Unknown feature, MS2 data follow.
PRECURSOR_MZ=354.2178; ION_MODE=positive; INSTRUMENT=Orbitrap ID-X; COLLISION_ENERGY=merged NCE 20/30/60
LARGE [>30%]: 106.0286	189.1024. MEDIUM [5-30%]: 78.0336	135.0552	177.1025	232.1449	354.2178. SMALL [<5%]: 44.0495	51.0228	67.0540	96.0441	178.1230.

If [M+H]+ is correct, the neutral compound is 354.2178 - 1.0073 = 353.2105 Da.
We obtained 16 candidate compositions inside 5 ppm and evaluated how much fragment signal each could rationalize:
C21H27N3O2 +0.6 ppm, 100%
C18H28FN3O3 -2.7 ppm, 100%
C19H32NO3P -4.1 ppm, 57%
C14H24FN9O +4.9 ppm, 100%
Candidate C21H27N3O2 preferred (+0.6 ppm, RDBE 10); candidates such as C18H28FN3O3 achieve the same coverage only with more heteroatom kinds.
The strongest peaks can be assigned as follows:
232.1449 C13H18N3O+, loss of C8H10O
189.1024 C11H13N2O+, loss of C10H15NO
177.1025 C10H13N2O+, loss of C11H15NO
135.0552 C7H7N2O+, loss of C14H21NO
106.0286 C6H4NO+, loss of C15H24N2O
96.0441 C5H6NO+, loss of C16H22N2O
78.0336 C5H4N+, loss of C16H24N2O2
Substructure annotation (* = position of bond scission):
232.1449 *CCNC1CCN(C(=O)c2ccncc2)CC1
189.1024 *C1CCN(C(=O)c2ccncc2)CC1
177.1025 *CCN(CC*)C(=O)c1ccncc1
106.0286 *C(=O)c1ccncc1
Taken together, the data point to C1CN(C(=O)c2ccncc2)CCC1NCCOc1cc(C)ccc1C (C21H27N3O2).
